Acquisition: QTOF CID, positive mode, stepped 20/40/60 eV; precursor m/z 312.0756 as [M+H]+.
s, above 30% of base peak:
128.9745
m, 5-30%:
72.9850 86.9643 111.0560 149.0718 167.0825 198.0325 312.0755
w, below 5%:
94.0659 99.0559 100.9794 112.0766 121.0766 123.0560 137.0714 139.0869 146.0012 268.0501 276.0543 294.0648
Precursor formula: C13H15ClN3O4+. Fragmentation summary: 167.0825 C8H11N2O2+, 149.0718 C8H9N2O+, 128.9745 C5H2ClO2+, 111.0560 C5H7N2O+, 72.9850 C3H2Cl+. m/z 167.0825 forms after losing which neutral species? C5H4ClNO2. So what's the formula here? C13H14ClN3O4. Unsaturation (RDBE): 8. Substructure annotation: amide; furan; pyrazole; aryl chloride. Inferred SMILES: Cn1cc(OC2COCC2NC(=O)c2ccoc2Cl)cn1. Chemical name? 2-chloro-N-[(3S,4S)-4-[(1-methyl-1H-pyrazol-4-yl)oxy]oxolan-3-yl]furan-3-carboxamide.
